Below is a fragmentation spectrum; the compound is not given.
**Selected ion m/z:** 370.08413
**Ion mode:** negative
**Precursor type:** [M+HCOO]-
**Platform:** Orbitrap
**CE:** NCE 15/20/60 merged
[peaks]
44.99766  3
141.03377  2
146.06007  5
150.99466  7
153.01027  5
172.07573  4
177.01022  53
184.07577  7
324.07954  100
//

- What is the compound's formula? C19H16ClNO2
- Top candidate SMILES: Cc1cccc(C)c1NC(=O)C1=Cc2cc(Cl)ccc2OC=C1
